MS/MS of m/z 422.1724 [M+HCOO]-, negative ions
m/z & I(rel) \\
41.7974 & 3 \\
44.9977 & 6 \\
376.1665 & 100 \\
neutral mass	377.1739
formula	C22H23N3O3
fragments	376.1665 C22H22N3O3-
neutral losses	CH2O2 (formic acid from the adduct) to 376.1665
smiles	O=C(CCCc1ccc2c(c1)CC(=O)N2)Nc1ccccc1N1CCCC1=O
instrument	Orbitrap ID-X
collision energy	20% (normalized)
